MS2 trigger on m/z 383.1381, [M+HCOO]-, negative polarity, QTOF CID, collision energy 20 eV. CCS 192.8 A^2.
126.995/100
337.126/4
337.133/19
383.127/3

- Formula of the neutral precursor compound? C17H23ClN2O3
- Output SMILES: CC(CNC(=O)N1CCOC2(CCC2)C1)Oc1ccc(Cl)cc1
- Identify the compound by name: N-[(2S)-2-(4-chlorophenoxy)propyl]-5-oxa-8-azaspiro[3.5]nonane-8-carboxamide
